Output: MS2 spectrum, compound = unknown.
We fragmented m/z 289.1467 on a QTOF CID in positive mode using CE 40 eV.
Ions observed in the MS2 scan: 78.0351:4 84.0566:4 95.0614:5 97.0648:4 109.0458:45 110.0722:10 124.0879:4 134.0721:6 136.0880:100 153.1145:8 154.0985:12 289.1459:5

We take [M+H]+, so the intact neutral weighs 289.1467 - 1.0073 = 288.1394 Da.
Elemental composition C15H17FN4O (+2.7 ppm, RDBE 9), picked from 22 formulas within 10 ppm.
With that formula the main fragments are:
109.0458 C7H6F+, loss of C8H12N4O; fluorobenzyl
97.0648 C6H9O+, loss of C9H9FN4
84.0566 C3H6N3+, loss of C12H12FNO
Which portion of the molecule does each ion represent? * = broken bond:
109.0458 *Cc1ccc(F)cc1
84.0566 *c1nc(C)nn1*
Compound: 2-(4-fluorophenyl)-N-{2-methyl-5H,6H,7H,8H-[1,2,4]triazolo[1,5-a]pyridin-6-yl}acetamide. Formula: C15H17FN4O. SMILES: Cc1nc2n(n1)CC(NC(=O)Cc1ccc(F)cc1)CC2.
